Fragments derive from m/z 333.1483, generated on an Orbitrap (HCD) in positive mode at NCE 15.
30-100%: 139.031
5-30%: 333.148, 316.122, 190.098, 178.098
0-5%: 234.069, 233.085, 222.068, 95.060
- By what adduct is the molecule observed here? [M+H]+
- Major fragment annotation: 316.122 C17H19ClN3O+, 190.098 C10H12N3O+, 139.031 C8H8Cl+
- Propose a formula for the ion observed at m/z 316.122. C17H19ClN3O+
- Neutral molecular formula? C17H21ClN4O
- Anyone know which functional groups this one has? lactam; secondary amine; benzene ring; pyrazole; aryl chloride
- Molecular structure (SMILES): Cc1cc(Cl)ccc1CNC1CCC(=O)NC1c1ccnn1C
